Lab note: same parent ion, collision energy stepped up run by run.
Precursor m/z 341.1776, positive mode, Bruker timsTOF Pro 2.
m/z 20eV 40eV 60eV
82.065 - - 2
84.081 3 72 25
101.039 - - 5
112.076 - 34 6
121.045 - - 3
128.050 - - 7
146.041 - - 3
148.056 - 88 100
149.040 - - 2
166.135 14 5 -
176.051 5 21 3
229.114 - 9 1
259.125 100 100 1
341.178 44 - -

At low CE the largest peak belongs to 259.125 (C15H16FN2O+); by high CE, 148.056 (C9H7FN+) is largest.
- Which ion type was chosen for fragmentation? [M+H]+
- Top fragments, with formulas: 259.125 C15H16FN2O+; 176.051 C10H7FNO+; 148.056 C9H7FN+; 112.076 C6H10NO+; 84.081 C5H10N+
- MolecularFormula: C19H21FN4O
- Structure, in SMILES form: Cc1cnn(CC2CCCN2C(=O)Cc2c[nH]c3cc(F)ccc23)c1
